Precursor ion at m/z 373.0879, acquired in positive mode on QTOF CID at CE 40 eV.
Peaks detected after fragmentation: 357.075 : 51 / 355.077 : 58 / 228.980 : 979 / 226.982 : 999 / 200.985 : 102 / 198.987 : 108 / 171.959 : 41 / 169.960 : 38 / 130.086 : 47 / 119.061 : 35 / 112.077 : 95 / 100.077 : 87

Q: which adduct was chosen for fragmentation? [M+H]+. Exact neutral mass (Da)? 372.0797. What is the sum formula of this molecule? C14H21BrN4O3. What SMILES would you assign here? CN(C)c1ncc(Br)cc1C(=O)NCC1(CO)COCCN1.
